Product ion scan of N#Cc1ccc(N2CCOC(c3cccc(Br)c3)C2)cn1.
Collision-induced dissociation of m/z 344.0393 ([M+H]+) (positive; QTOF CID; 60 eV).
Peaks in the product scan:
78.0349 [19] (C5H4N+)
92.0372 [18] (C5H4N2+)
92.0499 [14]
93.0456 [13] (C5H5N2+)
102.0466 [34] (C8H6+)
103.0299 [9] (C6H3N2+)
104.0373 [34] (C6H4N2+)
104.0626 [29] (C8H8+)
105.0453 [60] (C6H5N2+)
118.0532 [19] (C7H6N2+)
119.0610 [27] (C7H7N2+)
132.0564 [100] (C7H6N3+)
144.0565 [11] (C8H6N3+)
146.0719 [26] (C8H8N3+)
154.9497 [33] (C6H4Br+)
168.9659 [14] (C7H6Br+)
182.9447 [17] (C7H4BrO+)
192.0683 [10]
193.0774 [29]
220.0871 [14] (C14H10N3+)
Ion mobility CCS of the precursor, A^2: 175.7
